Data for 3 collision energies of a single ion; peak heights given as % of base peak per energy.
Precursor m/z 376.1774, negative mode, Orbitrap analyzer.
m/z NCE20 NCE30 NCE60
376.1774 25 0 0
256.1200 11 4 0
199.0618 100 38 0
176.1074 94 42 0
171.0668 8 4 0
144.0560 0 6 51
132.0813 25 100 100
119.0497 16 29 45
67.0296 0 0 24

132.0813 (C9H10N-) becomes the base peak at high energy, while 199.0618 (C10H7N4O-) holds that role at low energy.
Which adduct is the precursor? [M-H]-
Fragment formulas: 256.1200 C13H14N5O-, 199.0618 C10H7N4O-, 176.1074 C11H14NO-, 144.0560 C8H6N3-, 132.0813 C9H10N-, 119.0497 C8H7O-, 67.0296 C3H3N2-
What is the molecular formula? C21H23N5O2
Can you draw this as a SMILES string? CC1CN(C(=O)NCc2ccc(-n3ccnc3)nc2)CC(c2ccccc2)O1
